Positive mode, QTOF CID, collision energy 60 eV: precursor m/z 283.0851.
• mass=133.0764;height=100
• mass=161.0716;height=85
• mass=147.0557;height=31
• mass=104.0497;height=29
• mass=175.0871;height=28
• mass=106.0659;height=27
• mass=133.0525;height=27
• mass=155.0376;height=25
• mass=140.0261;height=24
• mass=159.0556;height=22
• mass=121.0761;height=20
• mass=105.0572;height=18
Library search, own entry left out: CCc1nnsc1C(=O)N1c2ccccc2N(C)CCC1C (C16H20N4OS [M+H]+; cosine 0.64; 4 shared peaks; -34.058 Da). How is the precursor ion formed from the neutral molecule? [M+H]+. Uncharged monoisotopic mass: 282.0771. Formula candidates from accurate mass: C6H14F4N4O2S (+1.6 ppm), C13H15ClN2O3 (+2.5 ppm), C10H19ClN2O3S (-9.5 ppm); 35 CHNOPSFCl formulas within 10 ppm. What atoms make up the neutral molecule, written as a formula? C13H15ClN2O3. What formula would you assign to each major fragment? 175.0871 C10H11N2O+, 161.0716 C9H9N2O+, 147.0557 C8H7N2O+, 133.0764 C8H9N2+, 104.0497 C7H6N+. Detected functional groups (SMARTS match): amide, lactam, methoxy, benzene ring, aryl chloride. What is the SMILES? COCC(=O)Nc1ccc(N2CCCC2=O)c(Cl)c1.
